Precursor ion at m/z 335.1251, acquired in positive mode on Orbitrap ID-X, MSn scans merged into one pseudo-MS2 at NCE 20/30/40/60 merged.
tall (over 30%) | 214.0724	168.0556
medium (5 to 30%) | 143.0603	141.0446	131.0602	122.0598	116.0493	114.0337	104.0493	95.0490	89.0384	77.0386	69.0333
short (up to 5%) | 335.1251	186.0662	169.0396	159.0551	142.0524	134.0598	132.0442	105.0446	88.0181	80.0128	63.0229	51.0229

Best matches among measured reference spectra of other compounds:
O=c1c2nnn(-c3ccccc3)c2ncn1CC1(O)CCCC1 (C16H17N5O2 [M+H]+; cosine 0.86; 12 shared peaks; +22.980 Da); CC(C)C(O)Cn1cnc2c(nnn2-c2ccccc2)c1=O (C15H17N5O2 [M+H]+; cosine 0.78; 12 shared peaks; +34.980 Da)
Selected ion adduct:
[M+H]+
Which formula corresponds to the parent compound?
C17H14N6O2
Functional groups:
benzene ring; pyrimidine
Write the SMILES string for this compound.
O=c1c2nnn(-c3ccccc3)c2ncn1Cc1cnoc1C1CC1
